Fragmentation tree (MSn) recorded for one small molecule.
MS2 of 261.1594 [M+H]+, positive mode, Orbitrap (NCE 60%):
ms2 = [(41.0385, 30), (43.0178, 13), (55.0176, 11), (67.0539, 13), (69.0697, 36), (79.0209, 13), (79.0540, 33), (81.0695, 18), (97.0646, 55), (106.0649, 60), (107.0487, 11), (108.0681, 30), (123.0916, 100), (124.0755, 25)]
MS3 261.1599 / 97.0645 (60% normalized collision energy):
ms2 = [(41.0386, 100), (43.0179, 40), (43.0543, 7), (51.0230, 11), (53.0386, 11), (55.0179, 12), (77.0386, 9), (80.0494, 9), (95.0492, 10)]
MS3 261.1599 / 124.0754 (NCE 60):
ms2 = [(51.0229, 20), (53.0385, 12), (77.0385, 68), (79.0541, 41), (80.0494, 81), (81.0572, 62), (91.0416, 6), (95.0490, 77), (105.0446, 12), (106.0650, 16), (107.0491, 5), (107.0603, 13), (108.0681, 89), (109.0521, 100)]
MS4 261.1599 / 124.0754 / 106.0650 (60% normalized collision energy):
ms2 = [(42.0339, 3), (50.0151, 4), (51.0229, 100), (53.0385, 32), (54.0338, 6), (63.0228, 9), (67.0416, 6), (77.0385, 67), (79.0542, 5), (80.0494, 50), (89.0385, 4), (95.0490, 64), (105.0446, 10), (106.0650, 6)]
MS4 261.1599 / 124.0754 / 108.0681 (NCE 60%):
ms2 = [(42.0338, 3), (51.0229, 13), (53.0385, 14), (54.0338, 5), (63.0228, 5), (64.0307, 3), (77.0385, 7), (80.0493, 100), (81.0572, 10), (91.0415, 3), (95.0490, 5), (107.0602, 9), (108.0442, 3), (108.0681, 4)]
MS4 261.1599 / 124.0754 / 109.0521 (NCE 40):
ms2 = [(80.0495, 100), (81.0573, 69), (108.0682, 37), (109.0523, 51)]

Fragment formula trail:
C15H21N2O2+, minus C9H12N2O gives C6H9O+
FORMULA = C15H20N2O2
SMILES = CC(=O)Nc1cccc(NC(=O)C2CC2(C)C)c1C
